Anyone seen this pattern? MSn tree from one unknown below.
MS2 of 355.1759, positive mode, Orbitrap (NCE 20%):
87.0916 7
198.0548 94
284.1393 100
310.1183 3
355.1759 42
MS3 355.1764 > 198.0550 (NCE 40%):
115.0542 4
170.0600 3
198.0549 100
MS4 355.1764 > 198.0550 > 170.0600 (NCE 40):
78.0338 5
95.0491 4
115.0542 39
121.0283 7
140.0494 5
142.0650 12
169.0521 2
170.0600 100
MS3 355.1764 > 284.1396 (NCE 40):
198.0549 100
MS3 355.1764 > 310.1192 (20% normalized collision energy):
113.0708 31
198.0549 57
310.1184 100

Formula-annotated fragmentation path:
C19H23N4O3+ -(C7H15N3O)-> C12H8NO2+ -(CO)-> C11H8NO+
C19H23N4O3+ -(C3H5NO)-> C16H18N3O2+
C19H23N4O3+ -(C2H7N)-> C17H16N3O3+
Question: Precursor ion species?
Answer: [M+H]+
Question: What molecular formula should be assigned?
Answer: C19H22N4O3
Question: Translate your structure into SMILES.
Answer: CCNC(=O)N1CCN(C(=O)c2cnccc2Oc2ccccc2)CC1
